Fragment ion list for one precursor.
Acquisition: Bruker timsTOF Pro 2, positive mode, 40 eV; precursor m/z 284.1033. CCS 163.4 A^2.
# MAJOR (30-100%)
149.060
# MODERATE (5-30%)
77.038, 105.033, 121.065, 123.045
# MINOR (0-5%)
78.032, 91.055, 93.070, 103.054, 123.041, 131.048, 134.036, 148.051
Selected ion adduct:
[M+H]+
Exact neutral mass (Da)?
283.0957
Peak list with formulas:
149.060 C9H9O2+, 123.045 C7H7O2+, 121.065 C8H9O+, 105.033 C7H5O+, 91.055 C7H7+, 77.038 C6H5+
Single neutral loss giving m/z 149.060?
C6H5N3O
Which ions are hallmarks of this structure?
91.055 = benzyl/tropylium, 77.038 = phenyl
What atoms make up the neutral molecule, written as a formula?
C15H13N3O3
Anyone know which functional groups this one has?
benzene ring; pyridine
Annotated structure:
O=c1n(Cc2ccc3c(c2)OCCO3)nc2ccccn12
Name:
2-[(2,3-dihydro-1,4-benzodioxin-6-yl)methyl]-2H,3H-[1,2,4]triazolo[4,3-a]pyridin-3-one
